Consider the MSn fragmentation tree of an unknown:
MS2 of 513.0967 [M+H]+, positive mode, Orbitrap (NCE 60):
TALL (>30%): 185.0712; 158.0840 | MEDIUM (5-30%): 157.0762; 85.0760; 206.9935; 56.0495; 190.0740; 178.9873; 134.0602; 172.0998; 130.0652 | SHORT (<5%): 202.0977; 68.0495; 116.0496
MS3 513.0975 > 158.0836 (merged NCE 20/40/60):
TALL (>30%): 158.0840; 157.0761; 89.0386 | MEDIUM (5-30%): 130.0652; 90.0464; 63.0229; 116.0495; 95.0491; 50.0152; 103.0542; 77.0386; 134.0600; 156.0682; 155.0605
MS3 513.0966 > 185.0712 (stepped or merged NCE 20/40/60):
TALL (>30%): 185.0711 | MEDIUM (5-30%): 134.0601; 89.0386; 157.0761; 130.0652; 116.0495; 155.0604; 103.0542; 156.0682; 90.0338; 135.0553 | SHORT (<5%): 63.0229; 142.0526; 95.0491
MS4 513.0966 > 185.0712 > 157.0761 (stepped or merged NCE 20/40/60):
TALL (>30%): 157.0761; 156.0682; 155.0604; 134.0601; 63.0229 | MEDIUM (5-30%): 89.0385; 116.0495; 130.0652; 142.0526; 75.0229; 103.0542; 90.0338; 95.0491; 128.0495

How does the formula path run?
C22H21ClF3N4O3S+ -(C12H11ClF3N2O3S)-> C10H10N2+
C22H21ClF3N4O3S+ -(C11H12ClF3N2O2S)-> C11H9N2O+ -(CO)-> C10H9N2+
- Elemental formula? C22H20ClF3N4O3S
- Assigned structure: Cc1ccnn1-c1ccc(C(=O)N2CCN(S(=O)(=O)c3ccc(Cl)c(C(F)(F)F)c3)CC2)cc1
- Name: Smurf1-IN-A01
